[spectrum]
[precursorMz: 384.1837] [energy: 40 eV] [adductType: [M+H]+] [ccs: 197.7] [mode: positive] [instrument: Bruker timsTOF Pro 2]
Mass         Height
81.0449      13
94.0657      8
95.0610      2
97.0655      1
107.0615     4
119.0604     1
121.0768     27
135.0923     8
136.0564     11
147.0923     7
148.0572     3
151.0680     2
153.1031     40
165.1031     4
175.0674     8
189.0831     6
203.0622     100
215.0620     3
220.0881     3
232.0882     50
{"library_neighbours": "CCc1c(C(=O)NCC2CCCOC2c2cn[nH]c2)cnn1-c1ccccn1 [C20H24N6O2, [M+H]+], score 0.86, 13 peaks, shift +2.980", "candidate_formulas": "C20H22FN5O2 (+1.7 ppm), C13H30N5O4PS (+2.1 ppm), C12H26FN7O4S (+3.5 ppm), C16H30FNO6S (-3.6 ppm), C15H22F5N5O (+5.1 ppm); 64 CHNOPSFCl formulas within 10 ppm", "formula": "C20H22FN5O2", "fragments": "232.0882 C12H11FN3O+, 203.0622 C11H8FN2O+, 81.0449 C4H5N2+", "smiles": "Cc1c(C(=O)NCC2CCCOC2c2cn[nH]c2)cnn1-c1ccc(F)cc1"}
